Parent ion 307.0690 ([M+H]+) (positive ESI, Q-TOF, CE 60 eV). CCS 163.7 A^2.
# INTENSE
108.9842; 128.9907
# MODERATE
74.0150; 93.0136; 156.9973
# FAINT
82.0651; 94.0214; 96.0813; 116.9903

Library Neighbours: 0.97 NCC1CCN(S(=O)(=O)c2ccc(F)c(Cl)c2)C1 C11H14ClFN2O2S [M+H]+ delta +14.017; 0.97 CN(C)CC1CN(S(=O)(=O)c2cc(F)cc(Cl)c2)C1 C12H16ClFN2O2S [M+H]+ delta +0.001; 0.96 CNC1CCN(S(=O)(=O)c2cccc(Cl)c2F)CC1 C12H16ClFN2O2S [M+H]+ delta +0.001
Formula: C12H16ClFN2O2S
Smiles: CNCC1CCCN1S(=O)(=O)c1cccc(Cl)c1F
